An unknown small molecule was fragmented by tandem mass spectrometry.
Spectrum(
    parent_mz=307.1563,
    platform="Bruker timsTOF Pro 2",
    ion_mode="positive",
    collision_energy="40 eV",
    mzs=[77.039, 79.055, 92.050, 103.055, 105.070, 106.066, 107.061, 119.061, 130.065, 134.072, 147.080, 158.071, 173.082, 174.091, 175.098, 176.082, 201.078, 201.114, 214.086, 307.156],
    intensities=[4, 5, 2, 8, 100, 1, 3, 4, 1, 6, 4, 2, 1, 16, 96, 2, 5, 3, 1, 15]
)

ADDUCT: [M+H]+
NEUTRAL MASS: 306.1481
DIAGNOSTIC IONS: 77.039 = phenyl
FORMULA: C18H18N4O
GROUPS: amide; benzene ring
SMILES: Cc1nc(-c2cccc(NC(=O)C(C)c3ccccc3)c2)n[nH]1
